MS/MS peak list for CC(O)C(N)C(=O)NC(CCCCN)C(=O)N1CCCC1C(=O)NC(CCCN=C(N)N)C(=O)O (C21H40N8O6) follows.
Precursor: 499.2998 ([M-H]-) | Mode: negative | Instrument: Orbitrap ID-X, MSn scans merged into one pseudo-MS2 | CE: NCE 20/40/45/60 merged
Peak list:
TALL, >30%	184.1453 / 228.1350
MEDIUM, 5-30%	41.0144 / 131.0825 / 156.1142 / 184.1090 / 270.1565 / 499.2995
